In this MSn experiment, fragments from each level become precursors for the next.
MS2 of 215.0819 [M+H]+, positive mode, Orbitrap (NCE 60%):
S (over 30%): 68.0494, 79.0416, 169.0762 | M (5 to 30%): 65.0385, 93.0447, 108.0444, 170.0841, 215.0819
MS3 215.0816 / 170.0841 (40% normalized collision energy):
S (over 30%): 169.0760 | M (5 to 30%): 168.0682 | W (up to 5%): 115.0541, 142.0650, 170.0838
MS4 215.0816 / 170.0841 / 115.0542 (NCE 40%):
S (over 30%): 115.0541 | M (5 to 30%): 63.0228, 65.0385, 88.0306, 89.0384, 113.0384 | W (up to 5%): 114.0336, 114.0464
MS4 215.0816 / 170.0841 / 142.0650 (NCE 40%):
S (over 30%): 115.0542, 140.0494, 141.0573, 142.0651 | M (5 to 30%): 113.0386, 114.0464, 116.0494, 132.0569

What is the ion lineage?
C12H11N2O2+, minus CHO2 gives C11H10N2+, minus CH2N gives C10H8N+
Question: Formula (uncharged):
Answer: C12H10N2O2
Question: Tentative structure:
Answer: c1(C(=O)O)ccc(Nc2cccnc2)cc1
